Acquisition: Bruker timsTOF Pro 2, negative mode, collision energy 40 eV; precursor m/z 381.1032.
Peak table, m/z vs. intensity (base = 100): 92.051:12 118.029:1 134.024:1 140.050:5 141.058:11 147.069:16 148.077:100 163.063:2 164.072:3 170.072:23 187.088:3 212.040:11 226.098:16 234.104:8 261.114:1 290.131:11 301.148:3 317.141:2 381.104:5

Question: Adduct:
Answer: [M-H]-
Question: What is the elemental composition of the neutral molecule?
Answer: C19H18N4O3S
Question: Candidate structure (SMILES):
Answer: c1ccccc1-c1ccc(NS(=O)(=O)c2ccc(NC(=O)CC)cc2)nn1
